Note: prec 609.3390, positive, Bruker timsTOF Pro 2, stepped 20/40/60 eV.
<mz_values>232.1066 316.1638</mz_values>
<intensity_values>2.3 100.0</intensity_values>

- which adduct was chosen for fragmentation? [2M+Na]+
- What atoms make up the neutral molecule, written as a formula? C15H23N3O3
- Annotate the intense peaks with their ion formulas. 316.1638 C15H23N3NaO3+
- What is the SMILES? C(=O)(CC1(O)CCCC1)NC1CCOC1c1nccn1C
